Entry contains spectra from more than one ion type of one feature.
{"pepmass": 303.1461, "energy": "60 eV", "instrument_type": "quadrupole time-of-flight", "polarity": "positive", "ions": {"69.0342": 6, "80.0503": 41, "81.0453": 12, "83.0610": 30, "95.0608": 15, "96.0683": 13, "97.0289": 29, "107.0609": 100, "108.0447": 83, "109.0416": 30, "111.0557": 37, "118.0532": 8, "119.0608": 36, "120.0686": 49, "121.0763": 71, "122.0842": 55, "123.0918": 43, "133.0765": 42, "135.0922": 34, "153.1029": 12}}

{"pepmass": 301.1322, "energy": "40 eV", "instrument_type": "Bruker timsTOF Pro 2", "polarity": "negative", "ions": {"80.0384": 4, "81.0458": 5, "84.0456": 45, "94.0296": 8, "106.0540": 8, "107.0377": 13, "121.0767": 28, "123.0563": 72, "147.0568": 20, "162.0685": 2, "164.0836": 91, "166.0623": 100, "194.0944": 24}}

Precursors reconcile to 302.1388 from 303.1461 as [M+H]+; 302.1395 from 301.1322 as [M-H]-.
Formula: C15H18N4O3
Exercise: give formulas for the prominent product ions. from the [M-H]- precursor, 166.0623 C7H8N3O2-; 164.0836 C8H10N3O-; 123.0563 C6H7N2O-; 121.0767 C7H9N2-; 84.0456 C4H6NO-
Structural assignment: Cn1ccnc1C1OCCC1C(=O)NCc1ncccc1O
Compound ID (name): (2R,3R)-N-[(3-hydroxypyridin-2-yl)methyl]-2-(1-methyl-1H-imidazol-2-yl)oxolane-3-carboxamide
